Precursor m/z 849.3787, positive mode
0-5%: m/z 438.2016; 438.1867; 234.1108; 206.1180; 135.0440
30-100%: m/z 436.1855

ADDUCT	[2M+Na]+
NEUTRAL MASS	413.1951
FORMULA	C22H27N3O5
RDBE	11
SMILES	COc1ccccc1C(=O)NC(C(=O)N1CCN(C(=O)c2ccco2)CC1)C(C)C
NAME	N-{1-[4-(furan-2-carbonyl)piperazin-1-yl]-3-methyl-1-oxobutan-2-yl}-2-methoxybenzamide
INSTRUMENT	Bruker timsTOF Pro 2
COLLISION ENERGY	60 eV
CCS	277.9
